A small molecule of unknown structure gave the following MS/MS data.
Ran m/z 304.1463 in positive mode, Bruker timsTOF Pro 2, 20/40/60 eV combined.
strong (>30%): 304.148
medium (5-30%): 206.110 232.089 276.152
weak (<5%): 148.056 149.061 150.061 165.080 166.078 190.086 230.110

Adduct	[M+H]+
Neutral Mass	303.1383
Precursor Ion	C16H19FN3O2+
Fragments	276.152 C15H19FN3O+; 232.089 C12H11FN3O+; 206.110 C11H13FN3+; 190.086 C11H12NO2+; 148.056 C9H7FN+
Neutral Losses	CO (carbon monoxide) to 276.152
Formula	C16H18FN3O2
Rdbe	9
Groups	amide, benzene ring, pyrazole, aryl fluoride
Smiles	Cc1cc(C)nn1-c1ccc(NC(=O)C2CCCO2)cc1F
